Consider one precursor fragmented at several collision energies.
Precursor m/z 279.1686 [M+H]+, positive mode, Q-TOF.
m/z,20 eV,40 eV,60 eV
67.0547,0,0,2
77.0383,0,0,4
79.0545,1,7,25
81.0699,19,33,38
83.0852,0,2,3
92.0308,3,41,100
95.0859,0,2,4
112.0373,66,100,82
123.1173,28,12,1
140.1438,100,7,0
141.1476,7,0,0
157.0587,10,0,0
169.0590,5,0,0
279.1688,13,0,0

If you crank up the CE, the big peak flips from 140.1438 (C9H18N+) to 92.0308 (C3H4F2N+).
- For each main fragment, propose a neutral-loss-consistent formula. 157.0587 C4H8F3N2O+, 140.1438 C9H18N+, 123.1173 C9H15+, 112.0373 C3H5F3N+, 92.0308 C3H4F2N+, 81.0699 C6H9+, 79.0545 C6H7+
- Assigned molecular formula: C13H21F3N2O
- What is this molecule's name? N-(2-cyclohexylcyclopropyl)-2-[(2,2,2-trifluoroethyl)amino]acetamide
- Structure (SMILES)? FC(F)(F)CNCC(=O)NC1CC1C1CCCCC1
